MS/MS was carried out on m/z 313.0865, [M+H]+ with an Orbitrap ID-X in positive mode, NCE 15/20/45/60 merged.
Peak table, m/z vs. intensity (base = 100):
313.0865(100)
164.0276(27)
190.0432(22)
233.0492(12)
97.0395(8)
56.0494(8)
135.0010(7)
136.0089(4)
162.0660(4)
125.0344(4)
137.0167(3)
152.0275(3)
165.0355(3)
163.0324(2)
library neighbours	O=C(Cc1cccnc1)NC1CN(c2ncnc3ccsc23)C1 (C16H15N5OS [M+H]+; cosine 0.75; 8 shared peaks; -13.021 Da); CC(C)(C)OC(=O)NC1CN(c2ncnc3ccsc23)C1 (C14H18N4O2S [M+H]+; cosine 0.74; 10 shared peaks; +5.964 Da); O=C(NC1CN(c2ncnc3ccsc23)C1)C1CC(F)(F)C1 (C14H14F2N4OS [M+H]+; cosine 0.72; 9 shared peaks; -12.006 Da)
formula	C14H12N6OS
fragments	233.0492 C10H9N4OS+; 190.0432 C9H8N3S+; 164.0276 C7H6N3S+
rdbe	12
smiles	c1cncc(C(=O)NC2CN(c3ncnc4ccsc34)C2)n1
